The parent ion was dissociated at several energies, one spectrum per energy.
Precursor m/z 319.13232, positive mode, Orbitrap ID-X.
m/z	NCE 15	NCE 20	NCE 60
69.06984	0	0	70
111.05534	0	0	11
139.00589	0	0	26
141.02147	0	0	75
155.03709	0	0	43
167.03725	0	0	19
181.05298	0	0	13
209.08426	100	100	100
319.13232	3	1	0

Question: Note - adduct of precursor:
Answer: [M+H]+
Question: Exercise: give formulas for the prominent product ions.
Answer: 209.08426 C11H14ClN2+; 181.05298 C9H10ClN2+; 167.03725 C8H8ClN2+; 155.03709 C7H8ClN2+; 141.02147 C6H6ClN2+; 139.00589 C6H4ClN2+; 111.05534 C5H7N2O+; 69.06984 C5H9+
Question: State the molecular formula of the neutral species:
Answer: C16H19ClN4O
Question: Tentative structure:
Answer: Cc1ccc(OCC2CCN(c3ccncc3Cl)CC2)nn1
